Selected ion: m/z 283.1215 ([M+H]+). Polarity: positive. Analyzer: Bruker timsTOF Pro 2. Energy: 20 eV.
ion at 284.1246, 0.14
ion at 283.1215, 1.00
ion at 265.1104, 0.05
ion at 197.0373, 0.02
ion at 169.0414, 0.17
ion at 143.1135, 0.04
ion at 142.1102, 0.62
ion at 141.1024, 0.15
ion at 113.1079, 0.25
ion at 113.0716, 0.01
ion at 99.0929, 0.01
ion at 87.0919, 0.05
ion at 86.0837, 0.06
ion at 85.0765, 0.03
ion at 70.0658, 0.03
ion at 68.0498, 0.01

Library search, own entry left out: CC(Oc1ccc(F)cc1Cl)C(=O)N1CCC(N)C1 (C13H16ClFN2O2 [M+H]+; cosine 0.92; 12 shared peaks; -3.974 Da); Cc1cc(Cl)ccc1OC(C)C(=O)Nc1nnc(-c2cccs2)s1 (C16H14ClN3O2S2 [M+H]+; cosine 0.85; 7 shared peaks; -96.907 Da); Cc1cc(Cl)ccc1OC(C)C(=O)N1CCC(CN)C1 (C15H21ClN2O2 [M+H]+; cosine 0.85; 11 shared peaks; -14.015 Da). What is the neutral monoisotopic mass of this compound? 282.1135. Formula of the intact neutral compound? C14H19ClN2O2. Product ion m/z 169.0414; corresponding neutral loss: C5H10N2O. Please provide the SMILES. Cc1ccc(Cl)c(OC(C)C(=O)N2CCC(N)C2)c1.
